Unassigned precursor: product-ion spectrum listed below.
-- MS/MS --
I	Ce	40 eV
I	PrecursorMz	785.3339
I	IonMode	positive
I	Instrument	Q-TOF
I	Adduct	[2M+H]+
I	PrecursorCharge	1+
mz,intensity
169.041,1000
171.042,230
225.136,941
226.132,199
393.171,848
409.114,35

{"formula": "C19H25ClN4O3", "smiles": "COc1ccc(C(C)NC2CCN(c3cc(=O)n(C)c(=O)n3C)C2)c(Cl)c1"}
